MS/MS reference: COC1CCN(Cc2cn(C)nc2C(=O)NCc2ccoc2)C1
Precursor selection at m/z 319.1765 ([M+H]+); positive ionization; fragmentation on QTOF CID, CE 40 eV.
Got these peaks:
s > 30 % | 189.066	161.072	133.077
m 5–30 % | 201.067	147.092	123.056	106.066	81.035
